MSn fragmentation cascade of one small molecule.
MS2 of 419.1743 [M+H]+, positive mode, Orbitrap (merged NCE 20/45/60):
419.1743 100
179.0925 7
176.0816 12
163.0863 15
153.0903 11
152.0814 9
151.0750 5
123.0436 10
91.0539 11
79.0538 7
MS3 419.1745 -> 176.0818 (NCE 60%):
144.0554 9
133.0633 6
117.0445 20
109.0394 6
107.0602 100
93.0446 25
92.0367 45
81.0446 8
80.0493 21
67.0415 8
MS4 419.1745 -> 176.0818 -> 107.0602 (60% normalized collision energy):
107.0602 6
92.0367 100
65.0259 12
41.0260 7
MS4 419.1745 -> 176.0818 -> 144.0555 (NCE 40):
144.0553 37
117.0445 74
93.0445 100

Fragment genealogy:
C20H27N4O4S+ -(C11H17NO3S)-> C9H10N3O+ -(C3H3NO)-> C6H7N2+
C20H27N4O4S+ -(C11H17NO3S)-> C9H10N3O+ -(CH4O)-> C8H6N3+
formula	C20H26N4O4S
name	2-[5-(4-ethoxy-3-methylbenzenesulfonyl)-octahydropyrrolo[3,4-c]pyrrol-2-yl]-4-methoxypyrimidine
smiles	CCOc1ccc(S(=O)(=O)N2CC3CN(c4nccc(OC)n4)CC3C2)cc1C
